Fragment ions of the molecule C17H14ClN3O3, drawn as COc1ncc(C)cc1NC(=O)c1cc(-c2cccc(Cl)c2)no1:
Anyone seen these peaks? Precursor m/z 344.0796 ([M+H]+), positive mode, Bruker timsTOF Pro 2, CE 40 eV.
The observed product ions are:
Mz = [105.046, 106.053, 109.077, 111.001, 124.064, 133.041, 137.071, 149.072, 150.011, 150.043, 165.067, 178.006];
y = [4, 3, 3, 5, 4, 4, 5, 2, 44, 85, 100, 39];
assignment = ["", "C6H6N2+", "C6H9N2+", "C6H4Cl+", "", "", "C7H9N2O+", "", "C8H5ClN+", "", "C8H9N2O2+", "C9H5ClNO+"]
